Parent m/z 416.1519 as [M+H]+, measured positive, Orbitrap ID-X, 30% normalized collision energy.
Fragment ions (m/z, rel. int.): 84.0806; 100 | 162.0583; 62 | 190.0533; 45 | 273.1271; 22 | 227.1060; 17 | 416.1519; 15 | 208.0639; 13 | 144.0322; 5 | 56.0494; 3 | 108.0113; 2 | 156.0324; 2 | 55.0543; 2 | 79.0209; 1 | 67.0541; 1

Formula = C17H26ClN5O3S
Smiles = CN(c1ncc(Cl)cn1)C1CCN(C(=O)C2CCN(S(C)(=O)=O)CC2)CC1
